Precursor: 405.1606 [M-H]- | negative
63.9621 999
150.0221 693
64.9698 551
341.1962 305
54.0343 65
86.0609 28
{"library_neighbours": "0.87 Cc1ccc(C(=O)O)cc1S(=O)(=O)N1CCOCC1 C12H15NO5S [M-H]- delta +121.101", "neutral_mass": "406.1675", "formula": "C19H26N4O4S", "fragments": "64.9698 HO2S-; 63.9621 O2S-; 54.0343 C3H4N-", "smiles": "CCCc1cc(C(=O)Nc2ccc(CS(=O)(=O)N3CCOCC3)cc2)n(C)n1", "instrument": "Orbitrap ID-X, MSn scans merged into one pseudo-MS2", "collision_energy": "NCE 15/20/40/60 merged"}
